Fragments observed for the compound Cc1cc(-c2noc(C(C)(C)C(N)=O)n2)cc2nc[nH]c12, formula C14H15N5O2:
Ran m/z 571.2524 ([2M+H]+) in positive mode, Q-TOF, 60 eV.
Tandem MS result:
s [>30%]: 286.131. m [5-30%]: 158.072, 174.066, 228.101.
